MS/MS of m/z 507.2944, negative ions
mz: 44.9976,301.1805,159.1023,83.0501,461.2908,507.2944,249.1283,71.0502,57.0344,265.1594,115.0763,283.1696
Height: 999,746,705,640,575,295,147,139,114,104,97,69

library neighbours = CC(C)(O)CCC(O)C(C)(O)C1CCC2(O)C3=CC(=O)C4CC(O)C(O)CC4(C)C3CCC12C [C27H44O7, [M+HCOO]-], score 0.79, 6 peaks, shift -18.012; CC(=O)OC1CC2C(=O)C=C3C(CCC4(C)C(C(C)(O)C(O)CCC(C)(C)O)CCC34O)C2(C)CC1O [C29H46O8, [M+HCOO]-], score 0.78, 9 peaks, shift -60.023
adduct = [M+HCOO]-
candidate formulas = C23H46N2O3S2 (+2.6 ppm), C25H44F2O3S (-3.7 ppm), C27H42O6 (-4.2 ppm); 34 CHNOPSFCl formulas within 5 ppm
formula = C27H42O6
fragments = 461.2908 C27H41O6-; 301.1805 C19H25O3-; 249.1283 C18H17O-; 159.1023 C8H15O3-; 83.0501 C5H7O-
neutral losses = CH2O2 (formic acid from the adduct) to 461.2908
class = Steroids and steroid derivatives
np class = Terpenoids; Steroids
smiles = CC(C)(O)CCC(O)C(C)(O)C1CC=C2C3=C(CCC21C)C1(C)CC(O)C(O)CC1C(=O)C3
name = Podecdysone B
reported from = Niedenzuella multiglandulosa
instrument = Orbitrap ID-X, MSn scans merged into one pseudo-MS2
collision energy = NCE 20/30/40/60 merged
